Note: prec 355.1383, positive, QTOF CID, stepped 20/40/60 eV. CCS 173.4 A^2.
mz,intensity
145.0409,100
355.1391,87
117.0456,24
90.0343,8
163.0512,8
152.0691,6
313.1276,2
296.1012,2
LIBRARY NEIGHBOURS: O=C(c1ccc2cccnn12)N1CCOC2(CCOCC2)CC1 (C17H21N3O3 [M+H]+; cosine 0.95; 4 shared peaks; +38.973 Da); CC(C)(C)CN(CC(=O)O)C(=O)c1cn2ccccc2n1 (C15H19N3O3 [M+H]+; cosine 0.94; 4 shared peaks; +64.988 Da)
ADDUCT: [M+H]+
NEUTRAL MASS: 354.1304
CANDIDATE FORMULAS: C11H15FN10O3 (-0.7 ppm), C16H17F3N4O2 (+1.9 ppm), C12H19N8O3P (-2.1 ppm), C9H14F4N10O (+6.2 ppm); 83 CHNOPSFCl formulas within 10 ppm
FORMULA: C16H17F3N4O2
PRECURSOR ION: C16H18F3N4O2+
SMILES: CC(=O)NC1CCC(C(F)(F)F)N(C(=O)c2cn3ccccc3n2)C1
